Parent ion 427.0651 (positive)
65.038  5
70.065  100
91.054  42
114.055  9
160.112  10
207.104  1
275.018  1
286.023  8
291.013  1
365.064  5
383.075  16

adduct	[M+H]+
neutral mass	426.0579
formula	C21H19BrN2O3
fragments	383.075 C20H20BrN2O+; 160.112 C11H14N+; 114.055 C5H8NO2+; 91.054 C7H7+; 70.065 C4H8N+; 65.038 C5H5+
neutral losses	CO2 (carbon dioxide) to 383.075
diagnostic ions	91.054 = benzyl/tropylium, 70.065 = pyrrolinium (proline/pyrrolidine immonium)
smiles	O=C(c1c[nH]c2ccc(Br)cc12)C1CCCN1C(=O)OCc1ccccc1
instrument	Orbitrap ID-X, MSn scans merged into one pseudo-MS2
collision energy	NCE 15/20/40/60 merged
